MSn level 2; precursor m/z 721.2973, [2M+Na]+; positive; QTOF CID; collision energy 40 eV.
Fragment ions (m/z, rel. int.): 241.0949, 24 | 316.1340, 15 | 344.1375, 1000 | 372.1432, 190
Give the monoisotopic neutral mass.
349.1539
Proposed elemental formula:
C19H19N5O2
Fragment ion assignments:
372.1432 C19H19N5NaO2+
Proposed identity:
1-(5-methoxy-2,3-dihydro-1H-indol-1-yl)-2-(5-phenyl-2H-1,2,3,4-tetrazol-2-yl)propan-1-one
Structure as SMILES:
COc1ccc2c(c1)CCN2C(=O)C(C)n1nnc(-c2ccccc2)n1
